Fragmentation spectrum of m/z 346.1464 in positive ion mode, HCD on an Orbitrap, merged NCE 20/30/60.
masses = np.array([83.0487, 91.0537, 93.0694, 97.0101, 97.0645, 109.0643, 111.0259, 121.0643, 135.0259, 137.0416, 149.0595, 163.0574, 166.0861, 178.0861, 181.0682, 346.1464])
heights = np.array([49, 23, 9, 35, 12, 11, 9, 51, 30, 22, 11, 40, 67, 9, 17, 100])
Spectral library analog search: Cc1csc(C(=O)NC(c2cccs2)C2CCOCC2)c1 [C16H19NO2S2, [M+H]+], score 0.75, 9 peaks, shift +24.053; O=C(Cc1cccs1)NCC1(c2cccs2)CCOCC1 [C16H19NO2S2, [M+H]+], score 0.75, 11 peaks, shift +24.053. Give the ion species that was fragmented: [M+H]+. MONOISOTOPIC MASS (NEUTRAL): 345.1399. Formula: C19H23NO3S. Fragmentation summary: 166.0861 C9H12NO2+, 163.0574 C10H11S+, 137.0416 C8H9S+, 135.0259 C8H7S+, 121.0643 C8H9O+, 97.0101 C5H5S+, 91.0537 C7H7+, 83.0487 C5H7O+. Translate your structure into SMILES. Cc1ccccc1OCC(=O)NCC1(c2ccsc2)CCOCC1.
